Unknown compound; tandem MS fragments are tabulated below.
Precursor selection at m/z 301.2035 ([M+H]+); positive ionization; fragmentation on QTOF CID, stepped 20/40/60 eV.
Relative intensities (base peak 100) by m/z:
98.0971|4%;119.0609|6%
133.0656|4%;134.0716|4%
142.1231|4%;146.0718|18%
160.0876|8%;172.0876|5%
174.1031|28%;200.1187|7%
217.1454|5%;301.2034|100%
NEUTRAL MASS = 300.1950
PRECURSOR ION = C17H25N4O+
FRAGMENTS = 217.1454 C12H17N4+, 200.1187 C12H14N3+, 174.1031 C10H12N3+, 172.0876 C10H10N3+, 160.0876 C9H10N3+, 146.0718 C8H8N3+, 134.0716 C7H8N3+, 119.0609 C7H7N2+
FORMULA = C17H24N4O
RDBE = 8
GROUPS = tertiary amine; aniline nitrogen; benzene ring; imidazole
SMILES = c1ccc2[nH]c(N3CCCN(C4CCOCC4)CC3)nc2c1
